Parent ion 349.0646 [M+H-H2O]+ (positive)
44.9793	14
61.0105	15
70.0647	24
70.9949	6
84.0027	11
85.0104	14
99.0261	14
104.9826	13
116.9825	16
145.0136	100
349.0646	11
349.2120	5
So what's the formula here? C14H17F3N2O2S2
What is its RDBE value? 6
Compound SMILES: O=C(NCC1(O)CSCCSC1)Nc1ccc(C(F)(F)F)cc1
Compound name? 1-[(6-Hydroxy-1,4-dithiepan-6-yl)methyl]-3-[4-(trifluoromethyl)phenyl]urea
Instrument: Orbitrap ID-X, MSn scans merged into one pseudo-MS2
CE: merged NCE 20/30/40/60
